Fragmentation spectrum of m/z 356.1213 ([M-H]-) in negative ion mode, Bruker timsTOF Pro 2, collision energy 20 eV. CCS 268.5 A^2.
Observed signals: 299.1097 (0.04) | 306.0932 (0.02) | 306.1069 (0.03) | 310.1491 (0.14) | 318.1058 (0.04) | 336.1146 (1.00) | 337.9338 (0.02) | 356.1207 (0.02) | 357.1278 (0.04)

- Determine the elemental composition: C19H17F2N3O2
- Exercise: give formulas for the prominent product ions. 336.1146 C19H15FN3O2-
- What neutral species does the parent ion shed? FH (hydrogen fluoride) to 336.1146
- Which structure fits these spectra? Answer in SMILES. O=C(c1cc(F)cc2[nH]cnc12)N1CC(c2ccccc2)C(F)(CO)C1
